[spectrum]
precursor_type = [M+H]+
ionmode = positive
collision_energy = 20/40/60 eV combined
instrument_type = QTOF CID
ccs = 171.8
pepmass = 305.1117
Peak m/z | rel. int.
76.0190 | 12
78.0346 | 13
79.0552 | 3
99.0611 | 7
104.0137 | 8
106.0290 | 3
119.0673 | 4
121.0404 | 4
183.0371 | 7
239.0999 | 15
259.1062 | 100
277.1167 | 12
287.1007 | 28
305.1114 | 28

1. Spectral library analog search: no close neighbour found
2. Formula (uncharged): C13H15F3N2O3
3. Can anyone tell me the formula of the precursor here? C13H16F3N2O3+
4. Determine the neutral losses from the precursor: H2O (water) to 287.1007; CO (carbon monoxide) to 277.1167; CH2O2 (formic acid (or H2O + CO)) to 259.1062
5. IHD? 6
6. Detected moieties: carboxylic acid; amide; pyridine; trifluoromethyl
7. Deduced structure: CCC(C)C(NC(=O)c1ccnc(C(=O)O)c1)C(F)(F)F
